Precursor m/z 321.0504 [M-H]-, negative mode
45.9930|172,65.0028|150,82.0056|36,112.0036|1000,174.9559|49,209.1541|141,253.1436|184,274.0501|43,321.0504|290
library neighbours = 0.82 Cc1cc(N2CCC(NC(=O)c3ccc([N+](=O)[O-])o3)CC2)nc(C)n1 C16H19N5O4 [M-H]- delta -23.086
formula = C17H10N2O5
fragments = 112.0036 C4H2NO3-, 65.0028 C4HO-, 45.9930 NO2-
groups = amide, nitro, benzene ring, furan
smiles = O=C(Nc1ccc2c(c1)oc1ccccc12)c1ccc([N+](=O)[O-])o1
instrument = Orbitrap ID-X
collision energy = NCE 20%
